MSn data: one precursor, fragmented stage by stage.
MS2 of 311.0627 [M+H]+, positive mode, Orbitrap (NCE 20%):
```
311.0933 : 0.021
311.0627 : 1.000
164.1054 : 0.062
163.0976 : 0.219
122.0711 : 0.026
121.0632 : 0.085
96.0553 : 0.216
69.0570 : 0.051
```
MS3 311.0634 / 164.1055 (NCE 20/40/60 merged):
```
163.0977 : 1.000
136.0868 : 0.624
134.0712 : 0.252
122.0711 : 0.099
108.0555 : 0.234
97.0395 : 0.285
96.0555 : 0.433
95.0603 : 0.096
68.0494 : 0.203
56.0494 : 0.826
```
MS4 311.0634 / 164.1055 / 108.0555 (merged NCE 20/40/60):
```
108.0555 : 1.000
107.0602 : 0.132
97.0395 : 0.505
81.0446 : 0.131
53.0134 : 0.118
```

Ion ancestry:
C12H15N4O2S2+, minus C4H3O2S2 gives C8H12N4+, minus C3H6N gives C5H6N3+
1. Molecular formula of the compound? C12H14N4O2S2
2. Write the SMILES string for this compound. O=S(=O)(c1cccs1)N1CCN(c2ncccn2)CC1
